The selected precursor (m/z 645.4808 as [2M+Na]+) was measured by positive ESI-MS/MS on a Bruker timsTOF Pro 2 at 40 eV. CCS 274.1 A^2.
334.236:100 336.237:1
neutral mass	311.2460
formula	C18H33NO3
